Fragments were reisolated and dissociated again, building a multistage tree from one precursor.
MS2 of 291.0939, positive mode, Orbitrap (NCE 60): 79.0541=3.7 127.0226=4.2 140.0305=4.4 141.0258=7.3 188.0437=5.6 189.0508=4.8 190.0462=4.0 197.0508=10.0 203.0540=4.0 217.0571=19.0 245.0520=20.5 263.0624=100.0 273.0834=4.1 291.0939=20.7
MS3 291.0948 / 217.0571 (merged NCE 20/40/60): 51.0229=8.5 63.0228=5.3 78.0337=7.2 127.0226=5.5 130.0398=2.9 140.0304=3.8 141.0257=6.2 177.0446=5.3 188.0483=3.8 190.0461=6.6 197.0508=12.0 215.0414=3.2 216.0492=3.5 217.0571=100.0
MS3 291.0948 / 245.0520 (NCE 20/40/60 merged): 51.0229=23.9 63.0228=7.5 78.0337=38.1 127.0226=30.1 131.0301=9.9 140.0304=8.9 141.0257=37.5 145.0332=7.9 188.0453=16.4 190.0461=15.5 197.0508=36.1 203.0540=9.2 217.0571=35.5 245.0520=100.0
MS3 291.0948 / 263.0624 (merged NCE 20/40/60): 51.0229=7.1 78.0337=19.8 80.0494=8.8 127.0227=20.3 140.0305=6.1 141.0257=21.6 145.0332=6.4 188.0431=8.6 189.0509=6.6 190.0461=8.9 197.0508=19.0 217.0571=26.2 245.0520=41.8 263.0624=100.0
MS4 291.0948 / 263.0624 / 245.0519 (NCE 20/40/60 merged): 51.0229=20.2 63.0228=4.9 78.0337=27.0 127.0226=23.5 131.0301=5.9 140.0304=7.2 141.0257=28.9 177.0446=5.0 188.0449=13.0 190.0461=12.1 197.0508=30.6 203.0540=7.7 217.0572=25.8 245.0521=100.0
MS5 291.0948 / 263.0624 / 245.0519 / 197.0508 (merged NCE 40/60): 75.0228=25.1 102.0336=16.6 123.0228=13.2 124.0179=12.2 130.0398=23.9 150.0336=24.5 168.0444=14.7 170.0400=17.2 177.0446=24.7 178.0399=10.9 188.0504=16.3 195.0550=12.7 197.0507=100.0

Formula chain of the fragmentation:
C15H13F2N2O2+, minus C3H6O2 gives C12H7F2N2+
C15H13F2N2O2+, minus C2H6O gives C13H7F2N2O+
C15H13F2N2O2+, minus C2H4 gives C13H9F2N2O2+, minus H2O gives C13H7F2N2O+, minus CHFO gives C12H6FN2+
Adduct	[M+H]+
Formula	C15H12F2N2O2
Name	(4R,7S)-Des-(3-amide-N-(tert-butyl)) Tedalinab-3-carboxylic Acid
Smiles	O=C(O)c1nn(-c2ccc(F)cc2F)c2c1C1CCC2C1
